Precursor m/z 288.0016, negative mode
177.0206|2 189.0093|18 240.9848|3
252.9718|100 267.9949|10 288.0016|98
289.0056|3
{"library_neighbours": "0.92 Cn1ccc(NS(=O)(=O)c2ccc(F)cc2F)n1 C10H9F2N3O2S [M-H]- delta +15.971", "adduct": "[M-H]-", "formula": "C10H9ClFN3O2S", "precursor_ion": "C10H8ClFN3O2S-", "rdbe": "7", "groups": "sulfonamide, benzene ring, pyrazole, aryl fluoride, aryl chloride", "smiles": "Cn1ccc(NS(=O)(=O)c2cccc(Cl)c2F)n1", "instrument": "Bruker timsTOF Pro 2", "collision_energy": "20 eV", "ccs": "258.4"}
